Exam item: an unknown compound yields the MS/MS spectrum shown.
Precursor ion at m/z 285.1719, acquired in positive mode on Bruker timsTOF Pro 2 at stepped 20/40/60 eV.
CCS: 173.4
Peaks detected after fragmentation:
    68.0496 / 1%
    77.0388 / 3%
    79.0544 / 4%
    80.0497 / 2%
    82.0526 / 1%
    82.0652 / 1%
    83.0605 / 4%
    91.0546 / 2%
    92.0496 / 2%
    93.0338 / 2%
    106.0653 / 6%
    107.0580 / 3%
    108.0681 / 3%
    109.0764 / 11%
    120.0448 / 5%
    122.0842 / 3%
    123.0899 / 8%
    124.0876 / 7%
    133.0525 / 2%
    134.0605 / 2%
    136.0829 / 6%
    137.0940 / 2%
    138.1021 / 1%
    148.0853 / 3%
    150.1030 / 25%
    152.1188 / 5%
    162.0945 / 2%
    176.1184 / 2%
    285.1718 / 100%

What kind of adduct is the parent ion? [M+H]+. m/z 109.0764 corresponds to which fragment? C6H9N2+. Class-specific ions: 77.0388 = phenyl. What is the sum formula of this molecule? C16H20N4O. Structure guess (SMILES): Cc1cc(N2CCN(c3ccccc3O)CC2)nc(C)n1.
